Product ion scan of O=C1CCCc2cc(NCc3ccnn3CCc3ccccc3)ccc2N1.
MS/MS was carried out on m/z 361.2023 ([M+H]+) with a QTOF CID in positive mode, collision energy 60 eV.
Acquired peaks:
large (over 30%) | 77.040 [C6H5+], 81.046 [C4H5N2+], 103.055 [C8H7+], 104.063 [C8H8+], 105.071 [C8H9+]
medium (5 to 30%) | 79.055 [C6H7+], 91.055 [C7H7+], 115.055 [C9H7+], 117.071 [C9H9+], 121.077 [C7H9N2+], 132.082 [C9H10N+], 143.074 [C10H9N+], 147.093 [C9H11N2+], 169.078 [C11H9N2+], 185.108 [C12H13N2+], 189.103 [C11H13N2O+]
Ion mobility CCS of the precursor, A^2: 192.8
